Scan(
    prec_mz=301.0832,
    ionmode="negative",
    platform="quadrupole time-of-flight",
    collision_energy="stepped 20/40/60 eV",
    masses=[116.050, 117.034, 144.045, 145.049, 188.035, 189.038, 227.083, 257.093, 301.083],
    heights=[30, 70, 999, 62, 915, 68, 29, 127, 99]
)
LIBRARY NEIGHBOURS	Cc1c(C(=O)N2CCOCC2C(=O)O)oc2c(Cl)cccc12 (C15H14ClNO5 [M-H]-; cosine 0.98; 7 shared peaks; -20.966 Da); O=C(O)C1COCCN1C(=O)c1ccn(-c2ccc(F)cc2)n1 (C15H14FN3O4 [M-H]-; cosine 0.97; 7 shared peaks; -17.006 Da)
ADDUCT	[M-H]-
FORMULA	C15H14N2O5
NEUTRAL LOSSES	CO2 (carbon dioxide) to 257.093
SMILES	O=C(O)C1COCCN1C(=O)c1coc(-c2ccccc2)n1
